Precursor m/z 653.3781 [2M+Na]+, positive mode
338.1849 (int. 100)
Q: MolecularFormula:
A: C18H25N3O2
Q: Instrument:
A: Bruker timsTOF Pro 2
Q: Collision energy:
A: stepped 20/40/60 eV
Q: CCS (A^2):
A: 268.4
